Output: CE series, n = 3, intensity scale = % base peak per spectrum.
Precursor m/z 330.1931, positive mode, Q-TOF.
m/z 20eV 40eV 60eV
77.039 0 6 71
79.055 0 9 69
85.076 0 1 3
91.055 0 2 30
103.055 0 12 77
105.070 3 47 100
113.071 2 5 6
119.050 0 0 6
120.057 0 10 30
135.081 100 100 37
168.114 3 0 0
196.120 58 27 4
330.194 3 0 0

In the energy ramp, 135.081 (C9H11O+) starts as the base peak and 105.070 (C8H9+) ends as it.
1. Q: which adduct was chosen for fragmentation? [M+H]+
2. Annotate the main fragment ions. 196.120 C8H14N5O+; 135.081 C9H11O+; 105.070 C8H9+; 103.055 C8H7+; 91.055 C7H7+; 79.055 C6H7+; 77.039 C6H5+
3. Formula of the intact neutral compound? C17H23N5O2
4. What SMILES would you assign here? n1ncc(C(=O)N2CCN(C(C)c3cccc(OC)c3)CC2)n1C
